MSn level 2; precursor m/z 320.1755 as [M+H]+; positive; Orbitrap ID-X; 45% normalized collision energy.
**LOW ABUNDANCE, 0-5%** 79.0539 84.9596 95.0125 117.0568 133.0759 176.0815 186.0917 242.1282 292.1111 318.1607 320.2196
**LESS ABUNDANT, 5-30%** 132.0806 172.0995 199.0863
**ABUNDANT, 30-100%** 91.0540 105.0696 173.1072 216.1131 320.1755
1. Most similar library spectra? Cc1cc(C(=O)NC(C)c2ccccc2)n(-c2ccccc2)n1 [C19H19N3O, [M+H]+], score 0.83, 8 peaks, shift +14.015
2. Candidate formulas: C20H21N3O (-0.7 ppm), C12H23ClFN7 (-1.6 ppm), C14H26ClF4N (-2.4 ppm), C17H22FN3O2 (-4.3 ppm), C9H23F2N5O5 (+4.7 ppm); 11 CHNOPSFCl formulas within 5 ppm
3. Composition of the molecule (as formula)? C20H21N3O
4. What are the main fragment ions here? 216.1131 C12H14N3O+; 199.0863 C12H11N2O+; 173.1072 C11H13N2+; 172.0995 C11H12N2+; 132.0806 C9H10N+; 117.0568 C8H7N+; 105.0696 C8H9+; 91.0540 C7H7+
5. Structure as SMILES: Cc1cc(C)n(-c2ccc(C(=O)NC(C)c3ccccc3)cc2)n1
